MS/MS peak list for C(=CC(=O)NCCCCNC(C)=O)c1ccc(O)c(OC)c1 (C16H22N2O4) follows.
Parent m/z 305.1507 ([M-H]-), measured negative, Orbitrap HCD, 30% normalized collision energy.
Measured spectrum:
1) 134.0370 = 0.26
2) 149.0604 = 1.00
3) 161.0605 = 0.02
4) 162.0319 = 0.03
5) 190.0504 = 0.04
6) 204.0658 = 0.07
7) 247.1199 = 0.03
8) 289.1180 = 0.41
9) 290.1258 = 0.46
10) 305.1490 = 0.14
